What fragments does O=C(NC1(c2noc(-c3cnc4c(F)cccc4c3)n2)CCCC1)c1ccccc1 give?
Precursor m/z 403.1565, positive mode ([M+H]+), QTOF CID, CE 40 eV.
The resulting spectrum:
large [30-100%]: m/z 105.034
medium [5-30%]: m/z 174.035, 77.039, 282.104, 257.109, 147.048, 146.040, 122.061, 191.062
small [0-5%]: m/z 216.057, 79.055
